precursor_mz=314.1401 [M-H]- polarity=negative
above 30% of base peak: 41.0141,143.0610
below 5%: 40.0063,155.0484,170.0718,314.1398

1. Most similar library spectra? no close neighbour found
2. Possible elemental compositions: C9H23FN5O4P (+0.7 ppm), C11H27ClN3O3P (-1.5 ppm), C13H24F3NO2S (-1.9 ppm), C12H27Cl2N3O2 (-2.1 ppm), C19H17N5 (-3.2 ppm); 16 CHNOPSFCl formulas within 5 ppm
3. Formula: C19H17N5
4. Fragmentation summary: 143.0610 C9H7N2-; 41.0141 CHN2-
5. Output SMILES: c12cccnc1cccc2NC(=NC(C)c1ccccc1)NC#N
6. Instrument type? Orbitrap ID-X
7. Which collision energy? NCE 30
